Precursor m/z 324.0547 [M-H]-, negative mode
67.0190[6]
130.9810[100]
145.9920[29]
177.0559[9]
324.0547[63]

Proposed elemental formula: C14H15NO6S. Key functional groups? carboxylic acid, methoxy, sulfonamide, benzene ring, furan. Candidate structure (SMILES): COc1cccc(CC(NS(=O)(=O)c2ccoc2)C(=O)O)c1. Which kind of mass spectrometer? Orbitrap ID-X. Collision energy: NCE 20%.
